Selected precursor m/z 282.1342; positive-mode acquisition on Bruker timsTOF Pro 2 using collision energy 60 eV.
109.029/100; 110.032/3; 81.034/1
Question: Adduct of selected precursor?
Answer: [M+H]+
Question: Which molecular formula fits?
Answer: C14H19NO5
Question: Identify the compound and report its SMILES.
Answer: Cc1occc1C(=O)N(CCC(=O)O)CC1CCCO1
